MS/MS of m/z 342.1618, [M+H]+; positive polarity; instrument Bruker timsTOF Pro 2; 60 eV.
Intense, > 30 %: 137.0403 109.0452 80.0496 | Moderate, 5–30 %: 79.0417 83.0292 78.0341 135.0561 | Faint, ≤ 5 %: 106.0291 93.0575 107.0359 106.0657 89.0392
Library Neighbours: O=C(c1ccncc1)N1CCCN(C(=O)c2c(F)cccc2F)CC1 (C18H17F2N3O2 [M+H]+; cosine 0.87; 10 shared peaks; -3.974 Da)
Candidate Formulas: C19H20FN3O2 (+1.7 ppm), C12H28N3O4PS (+2.1 ppm), C15H29Cl2NO3 (+6.1 ppm), C14H18F3N7 (-9.0 ppm); 44 CHNOPSFCl formulas within 10 ppm
Formula: C19H20FN3O2
Smiles: Cc1ccc(F)c(C(=O)N2CCCN(C(=O)c3ccncc3)CC2)c1
